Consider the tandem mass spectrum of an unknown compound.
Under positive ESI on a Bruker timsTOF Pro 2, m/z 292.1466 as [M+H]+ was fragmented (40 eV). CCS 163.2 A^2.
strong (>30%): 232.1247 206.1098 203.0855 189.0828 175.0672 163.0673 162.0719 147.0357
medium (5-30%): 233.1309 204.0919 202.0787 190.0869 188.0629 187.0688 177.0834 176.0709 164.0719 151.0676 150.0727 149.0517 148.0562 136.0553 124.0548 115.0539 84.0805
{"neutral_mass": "291.1383", "formula": "C15H18FN3O2", "rdbe": "8", "smiles": "COC(C)C(=O)N1CCN(c2cccc(F)c2C#N)CC1"}
